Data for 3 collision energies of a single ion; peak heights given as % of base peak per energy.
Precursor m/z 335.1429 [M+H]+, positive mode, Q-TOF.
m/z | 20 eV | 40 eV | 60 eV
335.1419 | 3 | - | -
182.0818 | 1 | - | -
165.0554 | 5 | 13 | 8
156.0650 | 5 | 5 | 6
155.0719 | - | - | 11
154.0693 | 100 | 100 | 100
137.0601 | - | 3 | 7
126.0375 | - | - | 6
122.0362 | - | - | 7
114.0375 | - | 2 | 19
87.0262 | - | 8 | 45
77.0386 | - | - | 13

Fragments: 165.0554 C9H9O3+, 154.0693 C8H12NS+, 114.0375 C5H8NS+, 77.0386 C6H5+
Formula: C17H22N2O3S
Smiles: Cc1sc(C(C)(C)NC(=O)c2ccc(OC)c(OC)c2)nc1C
